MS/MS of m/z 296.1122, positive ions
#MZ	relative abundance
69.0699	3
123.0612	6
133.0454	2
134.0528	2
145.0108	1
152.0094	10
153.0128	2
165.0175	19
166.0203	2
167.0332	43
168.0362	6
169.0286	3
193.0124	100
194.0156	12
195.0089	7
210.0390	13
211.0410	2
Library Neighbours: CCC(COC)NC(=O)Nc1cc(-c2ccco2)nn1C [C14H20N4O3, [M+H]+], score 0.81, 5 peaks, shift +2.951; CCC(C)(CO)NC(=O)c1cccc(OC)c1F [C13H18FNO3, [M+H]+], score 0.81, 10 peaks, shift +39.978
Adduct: [M+H]+
Formula: C15H18FNO2S
Fragments: 210.0390 C10H9FNOS+, 193.0124 C10H6FOS+, 167.0332 C9H8FS+, 165.0175 C9H6FS+, 152.0094 C8H5FS+
Smiles: CC(C)(CCO)NC(=O)c1sc2cccc(F)c2c1C
Instrument: Bruker timsTOF Pro 2
Collision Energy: 40 eV
Ccs: 166.0
